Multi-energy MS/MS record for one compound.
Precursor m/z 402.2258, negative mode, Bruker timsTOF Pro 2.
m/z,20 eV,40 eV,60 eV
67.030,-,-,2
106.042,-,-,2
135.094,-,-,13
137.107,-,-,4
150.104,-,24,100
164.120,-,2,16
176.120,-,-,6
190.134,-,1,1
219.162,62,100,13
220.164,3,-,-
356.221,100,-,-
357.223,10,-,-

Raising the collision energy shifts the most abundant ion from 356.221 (C18H26N7O-) to 150.104 (C8H12N3-).
Question: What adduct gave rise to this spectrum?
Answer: [M+HCOO]-
Question: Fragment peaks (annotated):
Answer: 356.221 C18H26N7O-, 219.162 C12H19N4-, 164.120 C9H14N3-, 150.104 C8H12N3-, 135.094 C8H11N2-
Question: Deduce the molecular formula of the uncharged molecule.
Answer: C18H27N7O
Question: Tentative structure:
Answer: Cc1cc(N2CCN(C(=O)NCCn3ccnc3)CC2)nc(C(C)C)n1
